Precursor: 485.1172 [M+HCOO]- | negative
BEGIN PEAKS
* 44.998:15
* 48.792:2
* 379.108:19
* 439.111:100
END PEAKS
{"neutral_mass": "440.1188", "formula": "C18H24N4O5S2", "fragments": "439.111 C18H23N4O5S2-; 379.108 C16H19N4O5S-", "neutral_losses": "CH2O2 (formic acid from the adduct) to 439.111", "groups": "amide, methoxy, sulfonamide, thioether, benzene ring, pyrazole", "name": "N-(3,5-DIMETHOXYPHENYL)-1-ETHYL-3-(THIOMORPHOLINE-4-SULFONYL)-1H-PYRAZOLE-4-CARBOXAMIDE", "smiles": "c1(OC)cc(NC(=O)c2cn(CC)nc2S(=O)(=O)N2CCSCC2)cc(OC)c1", "instrument": "Orbitrap ID-X", "collision_energy": "15% (normalized)"}
